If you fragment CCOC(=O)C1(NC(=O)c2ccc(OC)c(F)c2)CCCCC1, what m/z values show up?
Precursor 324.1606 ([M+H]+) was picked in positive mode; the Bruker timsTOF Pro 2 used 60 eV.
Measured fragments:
75.0232[8] [C6H3+] 77.0393[36] 82.0219[3] [C5H3F+] 95.0296[58] [C6H4F+] 97.0449[15] [C6H6F+] 110.0166[38] [C6H3FO+] 125.0404[45] [C7H6FO+] 153.0352[100] [C8H6FO2+].
Ion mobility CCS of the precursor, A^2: 193.4
